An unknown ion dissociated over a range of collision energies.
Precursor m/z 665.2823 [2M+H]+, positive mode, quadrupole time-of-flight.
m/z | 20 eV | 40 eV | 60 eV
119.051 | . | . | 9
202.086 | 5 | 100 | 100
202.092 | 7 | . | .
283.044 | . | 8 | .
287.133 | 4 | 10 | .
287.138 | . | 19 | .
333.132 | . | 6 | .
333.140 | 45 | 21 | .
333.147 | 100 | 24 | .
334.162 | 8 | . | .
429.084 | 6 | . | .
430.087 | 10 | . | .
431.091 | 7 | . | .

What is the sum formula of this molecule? C17H20N2O5. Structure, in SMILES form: O=C(O)C1COCCN1C(=O)c1cccc(CN2CCCC2=O)c1.
